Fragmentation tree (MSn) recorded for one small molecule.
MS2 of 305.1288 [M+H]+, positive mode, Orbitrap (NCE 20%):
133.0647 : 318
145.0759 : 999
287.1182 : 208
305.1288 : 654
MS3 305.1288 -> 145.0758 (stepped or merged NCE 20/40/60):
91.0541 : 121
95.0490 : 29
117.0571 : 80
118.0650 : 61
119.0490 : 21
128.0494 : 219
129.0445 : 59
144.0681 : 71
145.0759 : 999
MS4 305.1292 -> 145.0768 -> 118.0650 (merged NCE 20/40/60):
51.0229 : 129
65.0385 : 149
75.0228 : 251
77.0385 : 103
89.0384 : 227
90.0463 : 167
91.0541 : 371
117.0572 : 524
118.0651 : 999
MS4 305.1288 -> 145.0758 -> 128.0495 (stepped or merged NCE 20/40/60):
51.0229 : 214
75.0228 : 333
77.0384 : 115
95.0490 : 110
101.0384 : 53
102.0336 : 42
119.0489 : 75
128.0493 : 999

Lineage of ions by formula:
C19H17N2O2+ -(C10H8O2)-> C9H9N2+ -(CHN)-> C8H8N+
C19H17N2O2+ -(C10H8O2)-> C9H9N2+ -(H3N)-> C9H6N+
Formula: C19H16N2O2
Smiles: O=C(Cc1ccc2c(c1)CCO2)Nc1cccc2cccnc12
